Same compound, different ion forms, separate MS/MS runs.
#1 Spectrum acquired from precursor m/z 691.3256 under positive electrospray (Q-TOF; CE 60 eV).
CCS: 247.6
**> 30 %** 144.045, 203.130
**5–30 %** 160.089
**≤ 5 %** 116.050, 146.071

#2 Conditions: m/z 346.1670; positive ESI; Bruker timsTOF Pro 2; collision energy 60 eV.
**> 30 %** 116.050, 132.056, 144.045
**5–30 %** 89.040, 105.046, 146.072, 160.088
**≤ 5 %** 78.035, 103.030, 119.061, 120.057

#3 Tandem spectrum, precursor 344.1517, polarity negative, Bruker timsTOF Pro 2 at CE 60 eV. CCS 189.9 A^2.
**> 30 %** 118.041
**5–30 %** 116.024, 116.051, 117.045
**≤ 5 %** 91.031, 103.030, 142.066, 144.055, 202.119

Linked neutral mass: 345.1592 from 691.3256 as [2M+H]+; 345.1597 from 346.1670 as [M+H]+; 345.1590 from 344.1517 as [M-H]-
Q: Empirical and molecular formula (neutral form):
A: C20H19N5O
Q: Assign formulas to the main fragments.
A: from the [M-H]- precursor, 142.066 C10H8N-, 118.041 C6H4N3-, 117.045 C7H5N2-, 116.051 C8H6N-, 116.024 C6H2N3-
Q: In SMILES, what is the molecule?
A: c1(C(=O)N2CCCN(c3ncccc3C#N)CC2)c[nH]c2ccccc12
Q: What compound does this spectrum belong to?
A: 2-[4-(1H-indole-3-carbonyl)-1,4-diazepan-1-yl]pyridine-3-carbonitrile
